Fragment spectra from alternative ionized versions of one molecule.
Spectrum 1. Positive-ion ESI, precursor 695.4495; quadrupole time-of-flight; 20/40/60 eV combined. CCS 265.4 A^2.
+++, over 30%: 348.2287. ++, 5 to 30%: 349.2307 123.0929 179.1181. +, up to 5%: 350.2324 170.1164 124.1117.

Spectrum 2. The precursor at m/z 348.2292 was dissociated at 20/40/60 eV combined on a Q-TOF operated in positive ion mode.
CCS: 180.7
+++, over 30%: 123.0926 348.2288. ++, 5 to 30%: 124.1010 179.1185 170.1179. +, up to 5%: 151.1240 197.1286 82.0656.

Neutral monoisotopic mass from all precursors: 347.2211 from 695.4495 as [2M+H]+, 347.2219 from 348.2292 as [M+H]+.
- State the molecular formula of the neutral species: C19H29N3O3
- What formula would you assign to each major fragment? from the [2M+H]+ precursor, 348.2287 C19H30N3O3+; 179.1181 C10H15N2O+; 123.0929 C7H11N2+
- Annotated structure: C1CCC2C(C1)CC(C(=O)O)N2C(=O)C(C)Cc1c(C)nn(C)c1C
